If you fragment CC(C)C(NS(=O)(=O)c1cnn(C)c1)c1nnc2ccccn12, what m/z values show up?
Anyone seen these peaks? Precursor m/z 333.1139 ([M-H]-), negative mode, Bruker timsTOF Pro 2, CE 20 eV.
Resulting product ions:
1) 333.115 [100.0] C14H17N6O2S-
2) 214.066 [86.0] C8H12N3O2S-
3) 118.041 [62.9] C6H4N3-
4) 145.008 [15.9] C4H5N2O2S-
